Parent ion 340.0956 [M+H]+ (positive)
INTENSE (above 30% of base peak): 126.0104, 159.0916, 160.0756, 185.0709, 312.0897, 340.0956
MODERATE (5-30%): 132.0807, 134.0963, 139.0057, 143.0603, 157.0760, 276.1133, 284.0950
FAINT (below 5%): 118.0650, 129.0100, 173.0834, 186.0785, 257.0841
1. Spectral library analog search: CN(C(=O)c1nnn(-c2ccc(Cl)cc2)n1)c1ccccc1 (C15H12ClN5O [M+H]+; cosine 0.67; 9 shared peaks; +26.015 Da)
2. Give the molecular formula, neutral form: C17H14ClN5O
3. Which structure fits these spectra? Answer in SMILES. CC1Cc2ccccc2N1C(=O)c1nnn(-c2ccc(Cl)cc2)n1
4. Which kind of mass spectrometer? Orbitrap ID-X
5. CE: NCE 15
